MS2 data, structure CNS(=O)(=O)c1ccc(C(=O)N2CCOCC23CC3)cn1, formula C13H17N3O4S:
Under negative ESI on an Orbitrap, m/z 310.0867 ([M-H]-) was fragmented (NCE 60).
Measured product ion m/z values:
> (41.998,96) = CNO-
> (57.034,12) = C3H5O-
> (66.034,26) = C4H4N-
> (84.045,83) = C4H6NO-
> (106.053,23) = C6H6N2-
> (107.061,32) = C6H7N2-
> (121.040,9) = C6H5N2O-
> (131.048,12)
> (132.056,52)
> (134.048,8) = C7H6N2O-
> (135.056,20) = C7H7N2O-
> (146.072,100)
> (162.066,9)
